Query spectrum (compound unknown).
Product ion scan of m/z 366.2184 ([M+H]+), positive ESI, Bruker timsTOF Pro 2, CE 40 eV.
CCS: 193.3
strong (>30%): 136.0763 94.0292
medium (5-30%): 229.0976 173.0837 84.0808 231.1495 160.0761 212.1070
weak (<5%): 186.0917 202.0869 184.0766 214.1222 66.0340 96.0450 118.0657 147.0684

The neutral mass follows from [M+H]+ as 366.2184 - 1.0073 = 365.2111 Da.
At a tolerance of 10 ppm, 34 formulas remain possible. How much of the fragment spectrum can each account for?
C22H27N3O2 +2.2 ppm, 100%
C12H25F2N9O2 +3.3 ppm, 93%
C17H28ClN7 +4.5 ppm, 97%
C15H24FN9O +6.4 ppm, 98%
The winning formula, C22H27N3O2, shows a +2.2 ppm deviation and RDBE 11.
Peak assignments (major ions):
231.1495 C14H19N2O+, loss of C8H9NO
229.0976 C13H13N2O2+, loss of C9H15N
173.0837 C11H11NO+, loss of C11H17N2O
160.0761 C10H10NO+, loss of C12H18N2O
136.0763 C8H10NO+, loss of C14H18N2O
94.0292 C5H4NO+, loss of C17H24N2O
84.0808 C5H10N+, loss of C17H18N2O2; tetrahydropyridinium (piperidine type)
On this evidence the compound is 5-methoxy-3-{1-[1-(propan-2-yl)-1H-pyrrole-2-carbonyl]piperidin-4-yl}-1H-indole (C22H27N3O2), SMILES COc1ccc2[nH]cc(C3CCN(C(=O)c4cccn4C(C)C)CC3)c2c1.
